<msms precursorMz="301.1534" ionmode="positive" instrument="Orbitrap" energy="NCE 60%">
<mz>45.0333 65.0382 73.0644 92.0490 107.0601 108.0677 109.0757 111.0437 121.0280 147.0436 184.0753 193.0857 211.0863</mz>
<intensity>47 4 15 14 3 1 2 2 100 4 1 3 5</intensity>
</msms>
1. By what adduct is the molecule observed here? [M+H]+
2. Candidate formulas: C11H21N6O2P (-0.8 ppm), C12H21ClN6O (-1.4 ppm), C10H25N2O6P (+3.7 ppm), C15H19F3N2O (+3.9 ppm), C17H20N2O3 (-4.2 ppm); 16 CHNOPSFCl formulas within 5 ppm
3. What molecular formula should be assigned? C17H20N2O3
4. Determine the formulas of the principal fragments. 211.0863 C13H11N2O+, 193.0857 C11H13O3+, 147.0436 C9H7O2+, 121.0280 C7H5O2+, 92.0490 C6H6N+, 73.0644 C4H9O+, 65.0382 C5H5+, 45.0333 C2H5O+
5. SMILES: CCOCCOc1ccc(C(=O)NCc2cccnc2)cc1
